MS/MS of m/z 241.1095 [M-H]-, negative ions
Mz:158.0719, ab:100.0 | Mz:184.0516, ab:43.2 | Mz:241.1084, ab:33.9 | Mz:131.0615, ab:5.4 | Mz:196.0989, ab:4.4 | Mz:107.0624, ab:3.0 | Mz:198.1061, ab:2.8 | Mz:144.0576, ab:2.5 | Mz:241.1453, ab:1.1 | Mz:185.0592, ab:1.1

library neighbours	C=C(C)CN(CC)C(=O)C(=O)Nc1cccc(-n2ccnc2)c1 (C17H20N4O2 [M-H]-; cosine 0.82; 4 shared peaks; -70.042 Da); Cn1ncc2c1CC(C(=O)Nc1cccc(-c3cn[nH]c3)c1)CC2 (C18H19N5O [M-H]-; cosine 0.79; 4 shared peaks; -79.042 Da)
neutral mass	242.1168
candidate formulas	C13H14N4O (+0.1 ppm), C9H19FO6 (+0.9 ppm), C10H15FN4O2 (-4.7 ppm), C12H19ClN2O (-7.5 ppm); 13 CHNOPSFCl formulas within 10 ppm
formula	C13H14N4O
fragments	184.0516 C10H6N3O-; 158.0719 C9H8N3-; 131.0615 C8H7N2-
name	N-cyclopropyl-2-[(quinoxalin-2-yl)amino]acetamide
smiles	O=C(CNc1cnc2ccccc2n1)NC1CC1
instrument	Bruker timsTOF Pro 2
collision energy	20 eV
ccs	168.3
